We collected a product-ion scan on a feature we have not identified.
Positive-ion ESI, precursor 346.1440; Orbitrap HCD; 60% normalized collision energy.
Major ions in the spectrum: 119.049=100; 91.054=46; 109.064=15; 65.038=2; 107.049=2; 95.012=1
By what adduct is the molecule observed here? [M+H]+. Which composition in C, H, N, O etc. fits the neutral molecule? C22H19NO3. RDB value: 14. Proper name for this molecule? 4-[(2-Methylbenzoyl)amino]phenyl 2-methylbenzoate. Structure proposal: Cc1ccccc1C(=O)Nc1ccc(OC(=O)c2ccccc2C)cc1.
